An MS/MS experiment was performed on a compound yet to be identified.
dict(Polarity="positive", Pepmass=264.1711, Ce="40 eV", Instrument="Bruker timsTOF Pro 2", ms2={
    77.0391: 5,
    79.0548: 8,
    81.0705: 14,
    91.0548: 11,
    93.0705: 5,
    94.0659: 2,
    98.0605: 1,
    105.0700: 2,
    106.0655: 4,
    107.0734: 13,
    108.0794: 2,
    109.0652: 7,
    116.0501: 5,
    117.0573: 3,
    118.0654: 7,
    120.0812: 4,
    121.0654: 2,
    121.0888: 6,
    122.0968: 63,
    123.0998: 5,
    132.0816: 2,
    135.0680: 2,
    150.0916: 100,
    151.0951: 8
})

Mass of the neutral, [M+H]+ basis: 264.1711 - 1.0073 = 263.1638 Da
How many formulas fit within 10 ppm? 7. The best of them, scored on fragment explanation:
C14H21N3O2 +1.7 ppm, 95%
C9H22ClN7 +4.9 ppm, 42%
C7H18FN9O +7.6 ppm, 89%
The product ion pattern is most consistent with C14H21N3O2 (mass error +1.7 ppm, RDBE 6).
Key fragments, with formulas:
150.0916 C9H12NO+, loss of C5H10N2O
122.0968 C8H12N+, loss of C6H10N2O2
121.0888 C8H11N+, loss of C6H11N2O2
118.0654 C8H8N+, loss of C6H14N2O2
116.0501 C8H6N+, loss of C6H16N2O2
107.0734 C7H9N+, loss of C7H13N2O2
91.0548 C7H7+, loss of C7H15N3O2
Bond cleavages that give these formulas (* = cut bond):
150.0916 *Cc1nc(OC)c(C)cc1C
122.0968 *Cc1nc(*)c(C)cc1C
121.0888 *Cc1nc(*)c(C)cc1C
118.0654 *Cc1nc(*)c(C)cc1C
These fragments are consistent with 1-[(6-methoxy-3,5-dimethylpyridin-2-yl)methyl]pyrrolidine-3-carboxamide, C14H21N3O2 (COc1nc(CN2CCC(C(N)=O)C2)c(C)cc1C).
